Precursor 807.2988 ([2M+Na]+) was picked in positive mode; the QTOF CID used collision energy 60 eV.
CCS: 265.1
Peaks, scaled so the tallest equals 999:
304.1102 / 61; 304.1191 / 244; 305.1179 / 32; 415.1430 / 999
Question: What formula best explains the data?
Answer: C23H21FN2O3
Question: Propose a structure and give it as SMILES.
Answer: O=C(Cc1ccccc1)NCC(=O)Nc1cccc(COc2cccc(F)c2)c1
